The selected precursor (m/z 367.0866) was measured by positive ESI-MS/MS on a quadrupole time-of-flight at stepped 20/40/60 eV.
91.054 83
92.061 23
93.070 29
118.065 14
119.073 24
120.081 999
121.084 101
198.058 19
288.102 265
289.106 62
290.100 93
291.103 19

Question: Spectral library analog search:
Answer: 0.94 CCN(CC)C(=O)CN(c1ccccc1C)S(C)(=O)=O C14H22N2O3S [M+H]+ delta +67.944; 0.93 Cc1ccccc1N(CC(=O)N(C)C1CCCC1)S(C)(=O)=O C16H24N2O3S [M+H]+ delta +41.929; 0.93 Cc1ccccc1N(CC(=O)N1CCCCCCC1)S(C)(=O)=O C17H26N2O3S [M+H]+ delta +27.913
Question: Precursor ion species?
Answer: [M+H]+
Question: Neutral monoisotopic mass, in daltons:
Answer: 366.0805
Question: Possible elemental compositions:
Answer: C17H19ClN2O3S (-3.2 ppm), C15H18ClF3N2OS (+3.5 ppm), C14H22O7S2 (-3.7 ppm); 151 CHNOPSFCl formulas within 10 ppm
Question: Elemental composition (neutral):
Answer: C17H19ClN2O3S
Question: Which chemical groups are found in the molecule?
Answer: amide; aniline nitrogen; sulfonamide; benzene ring; aryl chloride
Question: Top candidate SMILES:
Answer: Cc1ccc(N(CC(=O)Nc2ccc(Cl)cc2C)S(C)(=O)=O)cc1
Question: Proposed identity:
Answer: N-(4-chloro-2-methylphenyl)-2-[N-(4-methylphenyl)methanesulfonamido]acetamide
